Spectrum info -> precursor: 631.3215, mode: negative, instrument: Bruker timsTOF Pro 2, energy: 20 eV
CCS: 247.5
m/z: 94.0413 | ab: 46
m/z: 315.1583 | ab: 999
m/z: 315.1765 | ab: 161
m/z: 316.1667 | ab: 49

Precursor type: [2M-H]-. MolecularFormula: C15H20N6O2. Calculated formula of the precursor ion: C30H39N12O4-. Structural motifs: urea, pyrazole. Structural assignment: CC(C)n1cc(C2OCCC2NC(=O)Nc2ccnnc2)cn1.
